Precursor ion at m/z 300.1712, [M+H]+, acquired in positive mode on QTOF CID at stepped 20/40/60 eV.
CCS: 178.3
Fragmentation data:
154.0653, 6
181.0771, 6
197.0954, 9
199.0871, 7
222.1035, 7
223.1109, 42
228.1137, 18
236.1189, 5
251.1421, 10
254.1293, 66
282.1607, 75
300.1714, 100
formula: C17H21N3O2
precursor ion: C17H22N3O2+
fragments: 282.1607 C17H20N3O+, 254.1293 C15H16N3O+, 251.1421 C16H17N3+, 228.1137 C13H14N3O+, 199.0871 C12H11N2O+
smiles: OCCc1cccc(-c2cnc(N3CCCC(O)C3)nc2)c1
